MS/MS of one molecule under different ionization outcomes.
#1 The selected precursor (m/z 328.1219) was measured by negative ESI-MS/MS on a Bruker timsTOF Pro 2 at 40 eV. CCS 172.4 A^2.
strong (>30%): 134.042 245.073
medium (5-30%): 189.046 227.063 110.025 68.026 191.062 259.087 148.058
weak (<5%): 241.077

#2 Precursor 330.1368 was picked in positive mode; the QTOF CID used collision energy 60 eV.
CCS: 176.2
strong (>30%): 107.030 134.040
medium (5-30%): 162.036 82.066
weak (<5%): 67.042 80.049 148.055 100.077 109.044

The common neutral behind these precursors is 329.1292 from 328.1219 as [M-H]-, 329.1295 from 330.1368 as [M+H]+.
FORMULA: C16H16FN5O2
FRAGMENTS: from the [M+H]+ precursor, 162.036 C9H5FNO+, 134.040 C8H5FN+, 82.066 C5H8N+
SMILES: O=C(c1cc2c(F)cccc2[nH]1)N1CCC(O)(Cn2ccnn2)C1
